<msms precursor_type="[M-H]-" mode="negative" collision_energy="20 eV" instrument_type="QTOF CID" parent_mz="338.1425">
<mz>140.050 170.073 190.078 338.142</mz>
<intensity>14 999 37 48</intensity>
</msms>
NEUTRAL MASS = 339.1495
CANDIDATE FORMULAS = C18H18FN5O (+0.7 ppm), C10H22FN7O3S (+2.6 ppm), C18H23F2NOS (+8.7 ppm), C8H21F4N7OS (+9.8 ppm); 43 CHNOPSFCl formulas within 10 ppm
FORMULA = C18H18FN5O
FRAGMENTS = 190.078 C10H9FN3-, 170.073 C10H8N3-
SMILES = Cc1cccnc1CNC(=O)Nc1ccnn1Cc1ccccc1F
NAME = 3-{1-[(2-fluorophenyl)methyl]-1H-pyrazol-5-yl}-1-[(3-methylpyridin-2-yl)methyl]urea
